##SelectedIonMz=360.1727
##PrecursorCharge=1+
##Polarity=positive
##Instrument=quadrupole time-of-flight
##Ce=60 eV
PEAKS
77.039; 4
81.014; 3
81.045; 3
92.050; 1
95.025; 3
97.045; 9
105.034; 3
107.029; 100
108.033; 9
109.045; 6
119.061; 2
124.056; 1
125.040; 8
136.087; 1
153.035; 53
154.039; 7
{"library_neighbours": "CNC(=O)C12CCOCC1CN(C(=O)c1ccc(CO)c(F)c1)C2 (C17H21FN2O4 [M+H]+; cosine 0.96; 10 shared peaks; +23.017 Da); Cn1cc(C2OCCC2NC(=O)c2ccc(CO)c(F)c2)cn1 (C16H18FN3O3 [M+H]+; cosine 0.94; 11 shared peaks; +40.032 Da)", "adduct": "[M+H]+", "candidate_formulas": "C16H23F2N3O4 (-0.7 ppm), C19H22FN3O3 (+2.5 ppm), C17H24F3N3S (+3.1 ppm), C12H27FN3O6P (+9.1 ppm), C15H18FN9O (+10.0 ppm); 65 CHNOPSFCl formulas within 10 ppm", "formula": "C19H22FN3O3", "fragments": "153.035 C8H6FO2+, 107.029 C7H4F+, 97.045 C6H6F+", "rdbe": "10", "name": "N-[(2R,3S)-2-[1-(cyclopropylmethyl)-1H-pyrazol-4-yl]oxolan-3-yl]-3-fluoro-4-(hydroxymethyl)benzamide", "smiles": "O=C(NC1CCOC1c1cnn(CC2CC2)c1)c1ccc(CO)c(F)c1"}
